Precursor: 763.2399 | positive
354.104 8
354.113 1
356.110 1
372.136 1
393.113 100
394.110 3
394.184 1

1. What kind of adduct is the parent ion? [2M+Na]+
2. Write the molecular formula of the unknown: C19H16F2N4O2
3. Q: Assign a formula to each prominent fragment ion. 393.113 C19H16F2N4NaO2+
4. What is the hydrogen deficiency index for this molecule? 13
5. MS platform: Bruker timsTOF Pro 2
6. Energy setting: 40 eV
7. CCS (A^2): 262.6
